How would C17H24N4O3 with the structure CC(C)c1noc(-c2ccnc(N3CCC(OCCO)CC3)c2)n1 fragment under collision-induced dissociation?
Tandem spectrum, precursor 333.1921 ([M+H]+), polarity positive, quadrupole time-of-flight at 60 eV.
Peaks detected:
# Medium [5-30%]
103.030 [C6H3N2+], 104.050 [C7H6N+], 105.046 [C6H5N2+], 118.040 [C6H4N3+], 159.056 [C9H7N2O+], 160.100 [C10H12N2+], 187.063 [C9H7N4O+]
# Tall [30-100%]
78.035 [C5H4N+], 106.053 [C6H6N2+], 131.061 [C8H7N2+], 132.067, 133.040, 146.036 [C7H4N3O+], 175.062 [C8H7N4O+], 201.078 [C10H9N4O+]
